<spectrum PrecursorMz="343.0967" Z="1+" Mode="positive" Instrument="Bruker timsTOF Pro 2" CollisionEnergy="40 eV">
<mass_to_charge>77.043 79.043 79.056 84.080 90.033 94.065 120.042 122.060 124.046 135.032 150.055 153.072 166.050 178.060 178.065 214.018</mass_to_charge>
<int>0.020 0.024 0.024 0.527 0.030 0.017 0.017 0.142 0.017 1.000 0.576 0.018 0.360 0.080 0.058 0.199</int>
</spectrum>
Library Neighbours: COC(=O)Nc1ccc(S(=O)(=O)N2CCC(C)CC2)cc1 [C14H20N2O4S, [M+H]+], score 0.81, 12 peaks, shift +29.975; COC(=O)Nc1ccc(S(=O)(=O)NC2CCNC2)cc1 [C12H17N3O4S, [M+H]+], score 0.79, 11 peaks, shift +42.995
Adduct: [M+H]+
Candidate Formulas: C11H19FN2O7S (-0.8 ppm), C14H18N2O6S (+2.5 ppm), C16H15N4O3P (+3.6 ppm), C10H18N2O11 (-4.8 ppm), C12H12F6N4O (-6.2 ppm); 100 CHNOPSFCl formulas within 10 ppm
Formula: C14H18N2O6S
Fragments: 214.018 C8H8NO4S+; 150.055 C8H8NO2+; 135.032 C7H5NO2+; 122.060 C7H8NO+; 84.080 C5H10N+
Smiles: c1cc(NC(=O)OC)ccc1S(=O)(=O)N1CCCCC1C(=O)O
